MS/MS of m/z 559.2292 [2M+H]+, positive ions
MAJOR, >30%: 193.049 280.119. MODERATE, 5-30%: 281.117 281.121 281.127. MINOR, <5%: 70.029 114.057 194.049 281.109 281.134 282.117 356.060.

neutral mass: 279.1107
formula: C14H17NO5
name: 4-(8-methoxy-2,3-dihydro-1,4-benzodioxine-6-carbonyl)morpholine
smiles: O1CCN(C(=O)c2cc(OC)c3c(c2)OCCO3)CC1
instrument: Bruker timsTOF Pro 2
collision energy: 20/40/60 eV combined
ccs: 226.3
